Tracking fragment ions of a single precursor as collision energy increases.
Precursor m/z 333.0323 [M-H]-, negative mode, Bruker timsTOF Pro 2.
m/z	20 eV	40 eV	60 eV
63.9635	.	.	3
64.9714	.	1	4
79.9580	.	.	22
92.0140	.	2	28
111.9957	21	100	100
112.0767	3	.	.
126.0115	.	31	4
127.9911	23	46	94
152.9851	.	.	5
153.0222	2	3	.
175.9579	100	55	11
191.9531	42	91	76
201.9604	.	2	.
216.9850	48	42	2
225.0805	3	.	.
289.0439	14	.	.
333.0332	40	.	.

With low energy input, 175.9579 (C5H3ClNO2S-) is the prominent product ion; with high energy input, 111.9957 (C5H3ClN-) is.
FORMULA	C12H15ClN2O5S
SMILES	OC(=O)C1COC(C)(C)CN1S(=O)(=O)c1cncc(Cl)c1
